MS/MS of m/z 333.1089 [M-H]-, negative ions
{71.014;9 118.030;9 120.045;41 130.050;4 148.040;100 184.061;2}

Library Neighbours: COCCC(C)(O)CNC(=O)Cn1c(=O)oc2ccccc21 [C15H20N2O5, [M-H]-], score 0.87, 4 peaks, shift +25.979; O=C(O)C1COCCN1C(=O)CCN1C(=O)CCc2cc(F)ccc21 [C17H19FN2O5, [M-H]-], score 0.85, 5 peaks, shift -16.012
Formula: C16H18N2O6
Rdbe: 9
Smiles: O=C(O)C1COCCN1C(=O)CCN1C(=O)COc2ccccc21
Name: 4-[3-(3-oxo-3,4-dihydro-2H-1,4-benzoxazin-4-yl)propanoyl]morpholine-3-carboxylic acid
Instrument: Bruker timsTOF Pro 2
Collision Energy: 40 eV
Ccs: 175.0
